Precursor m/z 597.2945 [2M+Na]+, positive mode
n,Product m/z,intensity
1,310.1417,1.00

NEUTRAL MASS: 287.1521
FORMULA: C17H21NO3
PRECURSOR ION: C34H42N2NaO6+
FRAGMENTS: 310.1417 C17H21NNaO3+
INSTRUMENT: Bruker timsTOF Pro 2
COLLISION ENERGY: stepped 20/40/60 eV
CCS: 240.6
